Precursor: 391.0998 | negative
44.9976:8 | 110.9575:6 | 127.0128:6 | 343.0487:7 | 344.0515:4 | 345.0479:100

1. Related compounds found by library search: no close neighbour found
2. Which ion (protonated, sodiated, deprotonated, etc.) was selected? [M+Cl]-
3. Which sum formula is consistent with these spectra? C18H20N4O2S
4. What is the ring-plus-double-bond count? 11
5. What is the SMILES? C(#N)c1ccc(N2CCC(N(C)S(=O)(=O)Cc3ccccc3)C2)cn1
6. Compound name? N-[1-(6-cyanopyridin-3-yl)pyrrolidin-3-yl]-N-methyl-1-phenylmethanesulfonamide
7. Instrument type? Orbitrap ID-X
8. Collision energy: 15% (normalized)
